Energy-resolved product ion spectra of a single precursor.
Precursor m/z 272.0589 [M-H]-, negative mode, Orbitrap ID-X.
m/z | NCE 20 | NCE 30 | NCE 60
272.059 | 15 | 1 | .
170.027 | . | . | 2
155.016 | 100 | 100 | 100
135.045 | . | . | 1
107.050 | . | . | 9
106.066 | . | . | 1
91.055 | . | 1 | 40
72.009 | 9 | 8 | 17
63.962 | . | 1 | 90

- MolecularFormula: C11H15NO5S
- Structure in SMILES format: N(C(C(=O)O)C(C)O)S(=O)(=O)c1ccc(C)cc1
